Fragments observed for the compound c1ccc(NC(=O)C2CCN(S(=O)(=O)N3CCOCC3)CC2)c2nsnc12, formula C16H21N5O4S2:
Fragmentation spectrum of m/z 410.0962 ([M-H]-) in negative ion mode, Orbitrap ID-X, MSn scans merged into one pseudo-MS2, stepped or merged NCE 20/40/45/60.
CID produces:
strong (>30%): 63.9623 150.0130 165.0337 175.0083 243.0708 410.0955
medium (5-30%): 57.9756 64.9701 77.9654 78.9734 91.0302 118.0411
